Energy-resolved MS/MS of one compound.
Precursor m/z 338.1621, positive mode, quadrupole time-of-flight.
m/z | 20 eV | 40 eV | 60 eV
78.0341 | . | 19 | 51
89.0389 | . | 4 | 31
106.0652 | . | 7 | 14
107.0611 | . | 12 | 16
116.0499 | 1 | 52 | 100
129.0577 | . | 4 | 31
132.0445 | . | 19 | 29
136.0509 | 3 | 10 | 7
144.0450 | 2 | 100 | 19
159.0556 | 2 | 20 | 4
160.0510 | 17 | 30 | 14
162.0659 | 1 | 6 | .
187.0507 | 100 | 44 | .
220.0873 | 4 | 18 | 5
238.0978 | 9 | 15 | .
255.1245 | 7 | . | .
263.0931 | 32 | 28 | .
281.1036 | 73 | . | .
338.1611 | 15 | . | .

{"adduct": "[M+H]+", "fragments": "281.1036 C15H13N4O2+, 263.0931 C15H11N4O+, 238.0978 C14H12N3O+, 160.0510 C8H6N3O+, 159.0556 C9H7N2O+, 144.0450 C9H6NO+, 136.0509 C6H6N3O+, 132.0445 C8H6NO+", "formula": "C18H19N5O2", "smiles": "O=c1n(CCNc2ccccc2C(=O)NC2CC2)nc2ccccn12"}
